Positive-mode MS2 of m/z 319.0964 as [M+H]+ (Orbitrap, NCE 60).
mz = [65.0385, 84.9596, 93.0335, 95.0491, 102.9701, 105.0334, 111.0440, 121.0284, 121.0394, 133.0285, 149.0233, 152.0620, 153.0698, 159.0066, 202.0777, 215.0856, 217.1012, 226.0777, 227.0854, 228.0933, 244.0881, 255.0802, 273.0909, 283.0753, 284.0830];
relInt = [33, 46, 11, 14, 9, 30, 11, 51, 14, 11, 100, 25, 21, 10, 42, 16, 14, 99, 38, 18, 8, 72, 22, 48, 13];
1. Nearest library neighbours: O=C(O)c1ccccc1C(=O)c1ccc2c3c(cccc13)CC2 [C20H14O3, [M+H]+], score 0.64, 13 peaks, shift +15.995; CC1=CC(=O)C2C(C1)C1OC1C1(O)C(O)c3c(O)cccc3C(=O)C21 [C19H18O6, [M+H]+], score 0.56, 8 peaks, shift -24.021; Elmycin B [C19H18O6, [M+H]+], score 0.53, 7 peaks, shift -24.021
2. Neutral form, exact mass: 318.0892
3. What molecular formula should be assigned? C20H14O4
4. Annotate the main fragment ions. 283.0753 C20H11O2+; 255.0802 C19H11O+; 226.0777 C18H10+; 149.0233 C8H5O3+; 121.0284 C7H5O2+
5. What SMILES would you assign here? O=C(O)c1ccccc1C(=O)c1ccc(O)c(-c2ccccc2)c1
6. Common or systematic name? Fendizoic acid
